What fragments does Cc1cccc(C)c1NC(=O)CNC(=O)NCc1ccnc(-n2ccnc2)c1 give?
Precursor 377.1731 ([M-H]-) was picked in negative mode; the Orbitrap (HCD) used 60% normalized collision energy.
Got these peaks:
Big peaks (> 30 %): 41.998 [CNO-], 120.081 [C8H10N-], 159.092 [C10H11N2-], 177.103 [C10H13N2O-] | Mid-size peaks (5–30 %): 130.066 [C9H8N-] | Small peaks (≤ 5 %): 44.998
